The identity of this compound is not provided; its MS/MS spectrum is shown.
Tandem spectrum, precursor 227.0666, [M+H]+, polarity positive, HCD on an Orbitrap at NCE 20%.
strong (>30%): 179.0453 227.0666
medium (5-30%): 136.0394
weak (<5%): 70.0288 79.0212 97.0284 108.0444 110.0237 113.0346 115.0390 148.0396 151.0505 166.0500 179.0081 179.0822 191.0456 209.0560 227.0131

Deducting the [M+H]+ adduct from the precursor gives 227.0666 - 1.0073 = 226.0593 Da.
For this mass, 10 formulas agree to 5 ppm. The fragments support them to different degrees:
C8H16FO2PS +0.3 ppm, 78%
C9H16ClFOS -0.5 ppm, 3%
C9H10N2O5 +1.6 ppm, 98%
C7H12F2N2O2S +2.5 ppm, 82%
C10H6N6O -4.4 ppm, 1%
With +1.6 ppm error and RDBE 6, C9H10N2O5 fits the fragments better than the alternatives.
Assign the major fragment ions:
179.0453 C8H7N2O3+, loss of CH4O2
136.0394 C7H6NO2+, loss of C2H5NO3
With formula C9H10N2O5, the structure that explains the spectrum is O=c1ccn2c(n1)OC1C(O)C(CO)OC12.
A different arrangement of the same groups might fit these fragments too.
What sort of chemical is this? Organoheterocyclic compounds > Diazines > Pyrimidines and pyrimidine derivatives
